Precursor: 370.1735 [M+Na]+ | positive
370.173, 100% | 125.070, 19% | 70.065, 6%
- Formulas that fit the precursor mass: C18H25N3O4 (-0.7 ppm), C14H29F3NO3P (+1.6 ppm), C18H31ClFNS (-2.0 ppm), C17H28F2NO2P (+4.9 ppm); 20 CHNOPSFCl formulas within 5 ppm
- Which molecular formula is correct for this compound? C18H25N3O4
- Exercise: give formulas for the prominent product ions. 125.070 C6H9N2O+, 70.065 C4H8N+
- Groups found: amide, urea, benzene ring, piperidine
- SMILES: C1COc2cccc(C(=O)NCC3CCN(C(=O)N(C)C)CC3)c2O1
- MS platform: Orbitrap ID-X
- Energy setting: 20% (normalized)
